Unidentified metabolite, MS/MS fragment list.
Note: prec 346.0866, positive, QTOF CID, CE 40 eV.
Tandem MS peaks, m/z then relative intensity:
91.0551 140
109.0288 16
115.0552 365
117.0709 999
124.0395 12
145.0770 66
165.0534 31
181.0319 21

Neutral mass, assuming [M+H]+: 346.0866 - 1.0073 = 345.0793 Da.
Elemental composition C16H15N3O4S (+2.9 ppm, RDBE 11), picked from 94 formulas within 10 ppm.
Observed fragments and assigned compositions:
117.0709 C9H9+, loss of C7H7N3O4S
115.0552 C9H7+, loss of C7H9N3O4S
91.0551 C7H7+, loss of C9H9N3O4S; benzyl/tropylium
Here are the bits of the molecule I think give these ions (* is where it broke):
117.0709 *c1ccc2c(c1)CCC2
115.0552 *c1ccc2c(c1)CCC2
Result: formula C16H15N3O4S, SMILES Cc1occc1-c1nnc(NS(=O)(=O)c2ccc3c(c2)CCC3)o1
